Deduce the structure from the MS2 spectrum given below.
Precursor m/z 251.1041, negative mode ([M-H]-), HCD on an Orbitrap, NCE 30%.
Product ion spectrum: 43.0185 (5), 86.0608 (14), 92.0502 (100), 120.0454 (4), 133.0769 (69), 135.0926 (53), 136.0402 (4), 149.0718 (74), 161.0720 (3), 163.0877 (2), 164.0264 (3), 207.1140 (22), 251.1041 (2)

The [M-H]- assignment implies a neutral mass of 251.1041 + 1.0073 = 252.1114 Da.
Searched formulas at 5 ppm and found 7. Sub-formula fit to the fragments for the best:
C12H16N2O4 +1.5 ppm, 99%
C10H18F2N2OS +2.3 ppm, 49%
C9H17FN2O5 -3.1 ppm, 12%
C13H12N6 -3.8 ppm, 63%
C7H17ClN6O2 +4.9 ppm, 28%
The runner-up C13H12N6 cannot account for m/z 149.0718, which C12H16N2O4 explains as C8H9N2O-.
Fragment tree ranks C12H16N2O4 first (+1.5 ppm, RDBE 6).
Which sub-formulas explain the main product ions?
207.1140 C11H15N2O2-, loss of carbon dioxide (CO2)
149.0718 C8H9N2O-, loss of C4H6O3
135.0926 C8H11N2-, loss of C4H4O4
133.0769 C8H9N2-, loss of C4H6O4
92.0502 C6H6N-, loss of C6H9NO4
Assign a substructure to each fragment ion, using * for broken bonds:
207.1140 *c1ccc(C(=O)N(C)CC(C)O)nc1C
149.0718 *c1ccc(C(=O)N(*)C)nc1C
92.0502 *c1ccc(*)c(C)n1
Formula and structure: C12H16N2O4; Cc1nc(C(=O)N(C)CC(C)O)ccc1C(=O)O
